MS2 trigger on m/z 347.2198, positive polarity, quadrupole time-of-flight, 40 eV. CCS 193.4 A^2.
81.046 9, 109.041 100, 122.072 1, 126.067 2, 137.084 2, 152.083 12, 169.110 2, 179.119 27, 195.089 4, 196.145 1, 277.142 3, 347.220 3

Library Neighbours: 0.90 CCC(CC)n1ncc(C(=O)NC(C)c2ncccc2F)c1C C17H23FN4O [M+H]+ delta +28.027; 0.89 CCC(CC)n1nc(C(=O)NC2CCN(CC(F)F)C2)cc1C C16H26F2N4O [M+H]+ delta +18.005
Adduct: [M+H]+
Formula: C17H26N6O2
Fragments: 195.089 C8H11N4O2+, 179.119 C10H15N2O+, 152.083 C7H10N3O+, 109.041 C5H5N2O+, 81.046 C4H5N2+
Groups: amide, methoxy, pyrazole, pyrimidine
Smiles: CCC(CC)n1ncc(C(=O)NCc2cnc(COC)nc2N)c1C
